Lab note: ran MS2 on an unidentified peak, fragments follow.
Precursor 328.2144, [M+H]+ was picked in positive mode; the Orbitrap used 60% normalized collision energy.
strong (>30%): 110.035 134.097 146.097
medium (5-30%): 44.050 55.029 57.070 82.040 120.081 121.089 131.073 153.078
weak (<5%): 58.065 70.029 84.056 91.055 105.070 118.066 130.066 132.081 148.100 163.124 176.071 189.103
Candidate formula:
C18H25N5O
Putative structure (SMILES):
CN1CCN(C(=O)Nc2cnn(C(C)(C)C)c2)Cc2ccccc21
